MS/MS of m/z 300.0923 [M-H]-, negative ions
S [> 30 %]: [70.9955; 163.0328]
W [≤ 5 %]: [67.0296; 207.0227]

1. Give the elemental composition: C14H15N5OS
2. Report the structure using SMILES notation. Cc1nc(-n2cccc2)sc1C(=O)NCCn1cccn1
3. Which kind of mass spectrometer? Orbitrap ID-X
4. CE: NCE 30%
